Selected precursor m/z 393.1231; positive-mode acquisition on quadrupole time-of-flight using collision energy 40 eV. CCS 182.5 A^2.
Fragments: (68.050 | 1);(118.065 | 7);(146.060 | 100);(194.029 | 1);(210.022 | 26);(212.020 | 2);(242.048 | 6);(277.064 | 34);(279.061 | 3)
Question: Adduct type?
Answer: [M+H]+
Question: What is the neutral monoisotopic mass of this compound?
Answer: 392.1154
Question: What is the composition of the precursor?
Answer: C17H21N4O5S+
Question: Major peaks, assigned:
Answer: 277.064 C13H13N2O3S+; 242.048 C10H12NO4S+; 210.022 C9H8NO3S+; 146.060 C9H8NO+; 118.065 C8H8N+
Question: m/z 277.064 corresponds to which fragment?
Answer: C13H13N2O3S+
Question: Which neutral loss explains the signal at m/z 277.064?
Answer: C4H8N2O2
Question: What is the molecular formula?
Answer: C17H20N4O5S
Question: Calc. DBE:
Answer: 10
Question: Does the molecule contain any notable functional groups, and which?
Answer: lactam, methoxy, sulfonamide, benzene ring, pyrrolidine
Question: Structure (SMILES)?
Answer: COC1CC(c2nc(C)no2)N(S(=O)(=O)c2ccc3c(c2)C(=O)NCC3)C1
